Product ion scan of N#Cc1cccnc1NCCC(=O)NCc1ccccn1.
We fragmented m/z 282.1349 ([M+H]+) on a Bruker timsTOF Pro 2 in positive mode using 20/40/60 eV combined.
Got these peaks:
strong (>30%): 92.050 109.077 132.056 174.067
medium (5-30%): 78.034 103.029 105.045 120.056 145.077 163.087 282.135
weak (<5%): 76.019
Collision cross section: 164.9
